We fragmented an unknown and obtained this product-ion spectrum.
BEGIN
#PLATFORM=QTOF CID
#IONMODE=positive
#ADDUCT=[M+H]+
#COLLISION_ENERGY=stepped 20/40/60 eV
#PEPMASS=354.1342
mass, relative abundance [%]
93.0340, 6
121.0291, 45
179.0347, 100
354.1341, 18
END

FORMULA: C20H19NO5
SMILES: O=C(O)COc1ccc(C(=O)N2CCC3(C2)OCc2ccccc23)cc1
NAME: 2-[4-({3H-spiro[2-benzofuran-1,3'-pyrrolidin]-1'-yl}carbonyl)phenoxy]acetic acid
